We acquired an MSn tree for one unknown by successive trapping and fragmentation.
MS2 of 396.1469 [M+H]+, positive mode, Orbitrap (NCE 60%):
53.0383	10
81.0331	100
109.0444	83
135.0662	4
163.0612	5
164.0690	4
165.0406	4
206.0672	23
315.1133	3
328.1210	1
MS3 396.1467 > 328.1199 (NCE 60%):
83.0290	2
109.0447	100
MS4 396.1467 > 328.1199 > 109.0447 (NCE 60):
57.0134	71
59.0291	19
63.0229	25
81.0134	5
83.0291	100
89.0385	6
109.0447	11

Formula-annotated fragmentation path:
C20H19FN5O3+ -(C4H4O)-> C16H15FN5O2+ -(C9H9N5O2)-> C7H6F+
Formula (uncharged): C20H18FN5O3. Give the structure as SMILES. Cn1c(=O)n(Cc2ccccc2F)c(=O)c2c1nc1n2CCN1Cc1ccco1.
